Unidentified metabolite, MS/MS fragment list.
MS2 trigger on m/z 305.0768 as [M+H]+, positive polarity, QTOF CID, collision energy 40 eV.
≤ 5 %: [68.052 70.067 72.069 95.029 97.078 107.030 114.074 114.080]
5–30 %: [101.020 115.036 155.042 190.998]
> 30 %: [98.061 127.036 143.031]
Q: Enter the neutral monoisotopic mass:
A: 304.0693
Q: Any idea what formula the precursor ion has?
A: C12H15F2N2O3S+
Q: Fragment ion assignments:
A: 190.998 C7H5F2O2S+, 127.036 C7H5F2+, 98.061 C5H8NO+
Q: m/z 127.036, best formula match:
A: C7H5F2+
Q: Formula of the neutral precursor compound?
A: C12H14F2N2O3S
Q: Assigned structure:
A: Cc1cc(F)c(S(=O)(=O)NC2CC(=O)N(C)C2)cc1F
